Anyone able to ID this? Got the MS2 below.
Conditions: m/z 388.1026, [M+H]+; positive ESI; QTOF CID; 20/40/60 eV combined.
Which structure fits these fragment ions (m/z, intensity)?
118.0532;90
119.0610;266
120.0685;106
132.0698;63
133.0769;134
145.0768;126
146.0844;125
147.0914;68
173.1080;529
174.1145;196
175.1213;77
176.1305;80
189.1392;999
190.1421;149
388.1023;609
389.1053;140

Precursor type [M+H]+; M(neutral) = 388.1026 - 1.0073 = 387.0953 Da.
Elemental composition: C19H22BrN3O, +1.8 ppm, RDBE 10.
Peak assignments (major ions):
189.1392 C12H17N2+, loss of C7H6BrNO
176.1305 C11H16N2+, loss of C8H7BrNO
173.1080 C11H13N2+, loss of C8H10BrNO
146.0844 C9H10N2+, loss of C10H13BrNO
145.0768 C9H9N2+, loss of C10H14BrNO
133.0769 C8H9N2+, loss of C11H14BrNO
120.0685 C7H8N2+, loss of C12H15BrNO
119.0610 C7H7N2+, loss of C12H16BrNO
118.0532 C7H6N2+, loss of C12H17BrNO
Substructure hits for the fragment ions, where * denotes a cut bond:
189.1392 *CNc1ccccc1N1CCCCC1
176.1305 *Nc1ccccc1N1CCCCC1
173.1080 *Nc1ccccc1N1CCCCC1
Formula C19H22BrN3O - structure O=C(CNc1ccccc1N1CCCCC1)Nc1ccccc1Br.
